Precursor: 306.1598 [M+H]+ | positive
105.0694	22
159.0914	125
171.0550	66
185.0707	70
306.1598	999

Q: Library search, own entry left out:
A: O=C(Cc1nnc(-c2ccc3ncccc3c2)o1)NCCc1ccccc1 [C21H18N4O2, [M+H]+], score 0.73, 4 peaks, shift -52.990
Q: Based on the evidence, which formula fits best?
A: C19H19N3O
Q: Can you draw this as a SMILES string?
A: Cc1ccc(C)c(NC(=O)c2cc(C)nn2-c2ccccc2)c1
Q: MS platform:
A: Orbitrap ID-X
Q: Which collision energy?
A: NCE 20
